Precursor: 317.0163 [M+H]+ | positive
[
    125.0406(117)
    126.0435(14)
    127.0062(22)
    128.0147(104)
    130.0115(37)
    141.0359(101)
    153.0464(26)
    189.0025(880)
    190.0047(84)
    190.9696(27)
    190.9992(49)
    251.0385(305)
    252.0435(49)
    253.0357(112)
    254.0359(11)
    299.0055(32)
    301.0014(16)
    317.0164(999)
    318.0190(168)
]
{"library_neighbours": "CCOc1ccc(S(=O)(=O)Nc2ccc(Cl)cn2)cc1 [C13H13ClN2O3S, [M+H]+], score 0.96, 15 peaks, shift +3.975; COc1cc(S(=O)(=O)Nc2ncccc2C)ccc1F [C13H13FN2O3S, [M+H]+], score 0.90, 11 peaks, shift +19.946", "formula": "C12H10ClFN2O3S", "fragments": "299.0055 C12H9ClFN2O2S+; 189.0025 C7H6FO3S+; 125.0406 C7H6FO+", "neutral_losses": "H2O (water) to 299.0055", "smiles": "COc1cc(S(=O)(=O)Nc2ccc(Cl)cn2)ccc1F", "instrument": "Bruker timsTOF Pro 2", "collision_energy": "20 eV", "ccs": "167.4"}
